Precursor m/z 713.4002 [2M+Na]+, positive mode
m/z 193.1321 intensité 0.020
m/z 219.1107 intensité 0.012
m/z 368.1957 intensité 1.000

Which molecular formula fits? C19H27N3O3. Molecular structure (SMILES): O=C(NCCC(=O)N1CCCCCC1)NC1CCOc2ccccc21. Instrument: Bruker timsTOF Pro 2. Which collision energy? 20/40/60 eV combined. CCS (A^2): 264.0.
